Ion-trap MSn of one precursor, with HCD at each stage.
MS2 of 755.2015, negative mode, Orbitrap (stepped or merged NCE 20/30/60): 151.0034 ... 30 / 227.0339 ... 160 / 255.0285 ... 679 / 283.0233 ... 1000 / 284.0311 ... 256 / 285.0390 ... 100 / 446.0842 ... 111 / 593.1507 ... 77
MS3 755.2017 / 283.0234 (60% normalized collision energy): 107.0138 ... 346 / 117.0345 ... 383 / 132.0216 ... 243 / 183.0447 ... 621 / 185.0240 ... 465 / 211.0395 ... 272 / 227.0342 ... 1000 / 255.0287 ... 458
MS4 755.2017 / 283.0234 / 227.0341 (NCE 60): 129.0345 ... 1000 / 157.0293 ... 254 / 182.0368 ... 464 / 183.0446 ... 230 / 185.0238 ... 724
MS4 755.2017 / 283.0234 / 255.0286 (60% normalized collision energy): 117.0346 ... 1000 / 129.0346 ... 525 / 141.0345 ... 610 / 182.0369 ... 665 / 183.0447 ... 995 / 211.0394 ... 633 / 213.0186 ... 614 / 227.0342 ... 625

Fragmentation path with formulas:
C33H39O20-, minus C18H32O14 gives C15H7O6-, minus C2O2 gives C13H7O4-
C33H39O20-, minus C18H32O14 gives C15H7O6-, minus CO gives C14H7O5-
adduct	[M-H]-
formula	C33H40O20
class	Flavonoids / Flavonoid glycosides
smiles	CC1OC(OC2C(Oc3c(-c4ccc(O)cc4)oc4cc(OC5OC(CO)C(O)C(O)C5O)cc(O)c4c3=O)OC(CO)C(O)C2O)C(O)C(O)C1O
name	Kaempferol 3-O-neohesperidoside 7-O-glucoside
